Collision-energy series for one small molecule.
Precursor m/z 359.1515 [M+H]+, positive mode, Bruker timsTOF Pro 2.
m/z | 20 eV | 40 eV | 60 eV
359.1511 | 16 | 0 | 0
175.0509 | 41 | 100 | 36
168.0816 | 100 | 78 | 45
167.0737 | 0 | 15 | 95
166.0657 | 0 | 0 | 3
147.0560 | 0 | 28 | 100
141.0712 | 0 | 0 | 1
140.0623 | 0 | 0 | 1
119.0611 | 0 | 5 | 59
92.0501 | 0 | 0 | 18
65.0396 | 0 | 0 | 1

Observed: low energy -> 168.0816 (C12H10N+) base peak; high energy -> 147.0560 (C8H7N2O+) base peak.
{"fragments": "175.0509 C9H7N2O2+; 168.0816 C12H10N+; 167.0737 C12H9N+; 147.0560 C8H7N2O+; 119.0611 C7H7N2+; 92.0501 C6H6N+", "formula": "C21H18N4O2", "name": "1-methyl-2-oxo-N-[phenyl(pyridin-2-yl)methyl]-2,3-dihydro-1H-1,3-benzodiazole-5-carboxamide", "smiles": "Cn1c(=O)[nH]c2cc(C(=O)NC(c3ccccc3)c3ccccn3)ccc21"}
